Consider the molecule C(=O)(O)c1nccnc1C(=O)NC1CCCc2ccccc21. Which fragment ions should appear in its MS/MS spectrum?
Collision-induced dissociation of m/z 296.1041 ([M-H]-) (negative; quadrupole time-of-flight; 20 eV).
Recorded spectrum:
strong (>30%): 252.114 [C15H14N3O-] 122.036 [C5H4N3O-]
medium (5-30%): 144.082 [C10H10N-]
weak (<5%): 172.077 [C11H10NO-] 296.105 [C16H14N3O3-] 79.030 [C4H3N2-] 91.055 [C7H7-]
CCS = 171.4
